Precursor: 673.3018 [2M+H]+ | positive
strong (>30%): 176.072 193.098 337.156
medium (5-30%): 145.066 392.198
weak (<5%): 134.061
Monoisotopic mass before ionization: 336.1474
What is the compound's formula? C20H20N2O3
Proposed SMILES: CC(=O)NCc1ccc(C(=O)NCCc2cc3ccccc3o2)cc1
Which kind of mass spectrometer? Bruker timsTOF Pro 2
Which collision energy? 40 eV
CCS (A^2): 250.9
